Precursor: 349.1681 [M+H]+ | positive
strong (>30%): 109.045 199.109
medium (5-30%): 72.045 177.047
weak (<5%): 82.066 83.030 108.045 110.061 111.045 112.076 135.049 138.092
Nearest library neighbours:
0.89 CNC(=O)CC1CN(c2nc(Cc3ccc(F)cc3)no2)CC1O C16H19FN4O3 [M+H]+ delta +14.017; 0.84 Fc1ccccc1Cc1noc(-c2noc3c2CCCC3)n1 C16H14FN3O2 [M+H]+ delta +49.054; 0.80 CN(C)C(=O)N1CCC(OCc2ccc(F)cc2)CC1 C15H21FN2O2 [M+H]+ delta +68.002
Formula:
C17H21FN4O3
Elemental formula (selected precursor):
C17H22FN4O3+
Peak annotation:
177.047 C9H6FN2O+, 109.045 C7H6F+, 72.045 C3H6NO+
Loss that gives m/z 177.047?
C8H16N2O2
Key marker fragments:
109.045 = fluorobenzyl
2D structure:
C(c1ccc(F)cc1)c1noc(N2CC(O)C(CC(=O)N(C)C)C2)n1
Instrument:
Bruker timsTOF Pro 2
CE:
40 eV
Collision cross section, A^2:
176.5
